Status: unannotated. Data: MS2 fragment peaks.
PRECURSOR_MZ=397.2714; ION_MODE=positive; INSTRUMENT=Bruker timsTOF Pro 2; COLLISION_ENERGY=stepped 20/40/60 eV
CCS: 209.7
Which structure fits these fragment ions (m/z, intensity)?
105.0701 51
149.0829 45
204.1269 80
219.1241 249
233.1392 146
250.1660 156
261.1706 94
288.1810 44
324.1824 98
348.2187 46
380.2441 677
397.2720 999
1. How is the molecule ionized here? [M+H]+
2. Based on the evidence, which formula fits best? C22H32N6O
3. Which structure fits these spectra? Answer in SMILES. COC1CC(CN)N(c2cc(N3CCN(CCc4ccccc4)CC3)ncn2)C1
4. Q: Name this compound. 1-[(2S,4S)-4-methoxy-1-{6-[4-(2-phenylethyl)piperazin-1-yl]pyrimidin-4-yl}pyrrolidin-2-yl]methanamine
